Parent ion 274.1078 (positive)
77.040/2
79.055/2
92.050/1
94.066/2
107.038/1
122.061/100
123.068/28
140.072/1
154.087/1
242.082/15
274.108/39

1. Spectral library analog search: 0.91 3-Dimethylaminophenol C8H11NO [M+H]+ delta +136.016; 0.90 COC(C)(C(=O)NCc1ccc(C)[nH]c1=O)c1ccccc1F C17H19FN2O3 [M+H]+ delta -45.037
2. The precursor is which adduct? [M+H]+
3. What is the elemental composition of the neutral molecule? C15H15NO4
4. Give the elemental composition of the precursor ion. C15H16NO4+
5. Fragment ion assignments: 242.082 C14H12NO3+; 123.068 C7H9NO+; 122.061 C7H8NO+
6. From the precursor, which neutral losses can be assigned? CH4O (methanol) to 242.082
7. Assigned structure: COC(=O)c1ccc(OCc2cccc(OC)n2)cc1
8. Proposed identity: methyl 4-[(6-methoxypyridin-2-yl)methoxy]benzoate
9. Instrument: Bruker timsTOF Pro 2
10. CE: 20 eV
11. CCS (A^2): 167.6
